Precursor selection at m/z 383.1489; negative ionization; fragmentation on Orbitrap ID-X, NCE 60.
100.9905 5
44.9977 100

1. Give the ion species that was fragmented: [M+HCOO]-
2. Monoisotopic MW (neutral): 338.1510
3. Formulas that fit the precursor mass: C16H22F4O3 (+0.6 ppm), C16H23ClN4O2 (-0.8 ppm), C10H23F4N4O2P (+3.6 ppm), C13H24ClFN4O3 (-4.1 ppm); 27 CHNOPSFCl formulas within 5 ppm
4. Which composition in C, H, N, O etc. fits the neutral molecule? C16H23ClN4O2
5. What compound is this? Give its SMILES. O=C(NC1CCOCC1)N1C2CCC1CC(n1cc(Cl)cn1)C2
